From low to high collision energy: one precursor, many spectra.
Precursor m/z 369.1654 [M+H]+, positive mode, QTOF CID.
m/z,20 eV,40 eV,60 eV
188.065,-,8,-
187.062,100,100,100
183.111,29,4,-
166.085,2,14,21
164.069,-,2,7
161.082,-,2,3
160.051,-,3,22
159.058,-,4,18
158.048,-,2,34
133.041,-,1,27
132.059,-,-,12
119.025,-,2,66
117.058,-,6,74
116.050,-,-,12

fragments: 187.062 C9H7N4O+; 183.111 C7H14F3N2+; 166.085 C7H11F3N+; 160.051 C8H6N3O+; 133.041 C7H5N2O+; 119.025 C6H3N2O+
formula: C16H19F3N6O
smiles: O=C(NCC1CCN(CC(F)(F)F)C1)Nc1ccc(-n2cccn2)nc1
